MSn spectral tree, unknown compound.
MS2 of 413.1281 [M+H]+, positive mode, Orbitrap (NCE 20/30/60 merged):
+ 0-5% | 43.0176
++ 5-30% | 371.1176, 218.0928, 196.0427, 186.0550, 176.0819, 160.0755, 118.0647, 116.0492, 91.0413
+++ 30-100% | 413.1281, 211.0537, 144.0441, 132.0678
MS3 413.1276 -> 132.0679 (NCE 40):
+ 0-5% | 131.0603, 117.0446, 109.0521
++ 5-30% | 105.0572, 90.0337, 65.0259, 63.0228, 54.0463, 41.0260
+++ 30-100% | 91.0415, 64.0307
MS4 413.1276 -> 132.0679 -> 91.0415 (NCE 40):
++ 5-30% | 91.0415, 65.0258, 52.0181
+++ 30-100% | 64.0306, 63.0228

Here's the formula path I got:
C20H21N4O4S+ -(C12H13N2O4S)-> C8H8N2+ -(C2H3N)-> C6H5N+
Question: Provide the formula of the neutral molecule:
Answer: C20H20N4O4S
Question: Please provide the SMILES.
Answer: CC(=NNC(=O)c1c(-c2ccccc2)noc1C)c1ccc(NS(C)(=O)=O)cc1
Question: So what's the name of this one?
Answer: N-(4-{N-[(5-methyl-3-phenyl-4-isoxazolyl)carbonyl]ethanehydrazonoyl}phenyl)methanesulfonamide
